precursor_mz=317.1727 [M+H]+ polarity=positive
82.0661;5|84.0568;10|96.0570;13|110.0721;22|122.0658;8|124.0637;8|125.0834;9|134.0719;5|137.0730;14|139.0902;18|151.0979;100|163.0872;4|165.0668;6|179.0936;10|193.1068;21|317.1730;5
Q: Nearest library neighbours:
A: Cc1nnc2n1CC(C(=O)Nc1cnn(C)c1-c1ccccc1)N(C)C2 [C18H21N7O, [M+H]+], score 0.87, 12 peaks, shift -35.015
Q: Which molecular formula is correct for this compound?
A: C15H20N6O2
Q: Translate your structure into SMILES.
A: COc1ccc(NC(=O)C2Cn3c(C)nnc3CN2C)c(C)n1
Q: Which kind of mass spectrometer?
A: Bruker timsTOF Pro 2
Q: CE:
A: 40 eV
Q: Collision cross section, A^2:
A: 179.2
